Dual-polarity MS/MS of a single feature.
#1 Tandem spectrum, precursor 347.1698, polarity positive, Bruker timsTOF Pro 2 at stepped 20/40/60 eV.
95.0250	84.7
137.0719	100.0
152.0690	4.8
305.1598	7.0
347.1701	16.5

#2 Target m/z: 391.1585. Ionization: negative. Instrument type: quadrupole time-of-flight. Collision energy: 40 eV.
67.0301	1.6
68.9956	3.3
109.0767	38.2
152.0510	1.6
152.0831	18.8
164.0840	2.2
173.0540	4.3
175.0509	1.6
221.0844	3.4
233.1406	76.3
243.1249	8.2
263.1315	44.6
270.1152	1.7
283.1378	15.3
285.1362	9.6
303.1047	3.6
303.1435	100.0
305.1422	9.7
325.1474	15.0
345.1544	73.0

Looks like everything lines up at 346.1625 from 347.1698 as [M+H]+, 346.1603 from 391.1585 as [M+HCOO]- neutral.
{"formula": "C15H21F3N4O2", "fragments": "from the [M+H]+ precursor, 305.1598 C13H20F3N4O+, 152.0690 C6H9F3N+", "smiles": "CC(=O)N1CC(NC(=O)c2cnn(C(C)C)c2)CCC1C(F)(F)F", "name": "N-[1-acetyl-6-(trifluoromethyl)piperidin-3-yl]-1-(propan-2-yl)-1H-pyrazole-4-carboxamide"}
